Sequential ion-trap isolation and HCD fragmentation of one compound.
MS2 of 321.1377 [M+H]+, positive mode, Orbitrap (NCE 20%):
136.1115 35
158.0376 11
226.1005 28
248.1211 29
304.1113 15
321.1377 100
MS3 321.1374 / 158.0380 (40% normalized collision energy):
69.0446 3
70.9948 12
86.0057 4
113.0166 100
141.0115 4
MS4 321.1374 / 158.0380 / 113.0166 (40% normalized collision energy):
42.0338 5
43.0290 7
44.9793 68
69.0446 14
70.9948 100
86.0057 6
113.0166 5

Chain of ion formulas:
C15H21N4O2S+, minus C10H13NO gives C5H8N3OS+, minus CH3NO gives C4H5N2S+
- Proposed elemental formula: C15H20N4O2S
- Top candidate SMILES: CC(C)CC(C(=O)Nc1nc(CC(N)=O)cs1)n1cccc1
